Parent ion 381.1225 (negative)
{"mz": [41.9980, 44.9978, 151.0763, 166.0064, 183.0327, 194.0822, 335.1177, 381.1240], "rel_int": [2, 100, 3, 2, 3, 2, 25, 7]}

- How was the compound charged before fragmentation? [M+HCOO]-
- What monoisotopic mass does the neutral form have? 336.1241
- Based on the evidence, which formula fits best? C17H21ClN2O3
- Fragmentation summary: 335.1177 C17H20ClN2O3-, 183.0327 C8H8ClN2O-, 151.0763 C9H11O2-
- Class-specific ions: 41.9980 = cyanate
- RDB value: 8
- Write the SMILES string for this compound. Cc1cc(C(O)CCNC(=O)NCc2ccc(Cl)cc2)c(C)o1
- MS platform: Orbitrap ID-X
- Which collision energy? stepped or merged NCE 15/20/60
